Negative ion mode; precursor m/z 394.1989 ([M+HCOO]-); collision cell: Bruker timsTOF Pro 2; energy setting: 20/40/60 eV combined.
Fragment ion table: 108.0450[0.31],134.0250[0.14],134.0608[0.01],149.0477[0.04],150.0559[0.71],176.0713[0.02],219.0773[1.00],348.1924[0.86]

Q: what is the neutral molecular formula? C18H27N3O4. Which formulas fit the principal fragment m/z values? 348.1924 C18H26N3O4-, 219.0773 C11H11N2O3-, 150.0559 C8H8NO2-. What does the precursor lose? CH2O2 (formic acid from the adduct) to 348.1924. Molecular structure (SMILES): CCOC1CCN(C(=O)NCCOc2cccc(NC(C)=O)c2)CC1.
